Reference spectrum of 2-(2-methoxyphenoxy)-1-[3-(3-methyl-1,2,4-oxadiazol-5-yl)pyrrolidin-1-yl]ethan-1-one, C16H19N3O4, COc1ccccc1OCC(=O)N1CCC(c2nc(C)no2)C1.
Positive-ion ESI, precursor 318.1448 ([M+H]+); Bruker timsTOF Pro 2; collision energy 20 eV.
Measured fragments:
> 30 %: 318.145 [C16H20N3O4+]. 5–30 %: 137.060 [C8H9O2+]	154.098 [C7H12N3O+]	166.098 [C8H12N3O+]	180.078 [C8H10N3O2+]	194.093 [C9H12N3O2+]	195.101. ≤ 5 %: 122.037	165.066 [C8H9N2O2+].
